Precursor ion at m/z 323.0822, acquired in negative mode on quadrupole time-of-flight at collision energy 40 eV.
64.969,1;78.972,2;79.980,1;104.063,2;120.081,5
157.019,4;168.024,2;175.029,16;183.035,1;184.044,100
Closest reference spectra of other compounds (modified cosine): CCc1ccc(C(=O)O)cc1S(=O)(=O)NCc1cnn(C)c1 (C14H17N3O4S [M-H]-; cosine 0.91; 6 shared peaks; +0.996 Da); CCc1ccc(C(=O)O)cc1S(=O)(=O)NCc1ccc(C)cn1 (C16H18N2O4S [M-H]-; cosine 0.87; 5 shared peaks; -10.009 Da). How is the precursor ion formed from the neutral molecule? [M-H]-. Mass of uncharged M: 324.0892. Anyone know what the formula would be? C13H16N4O4S. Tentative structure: Cc1ccc(S(=O)(=O)NCc2cnn(C)n2)c(C)c1C(=O)O.
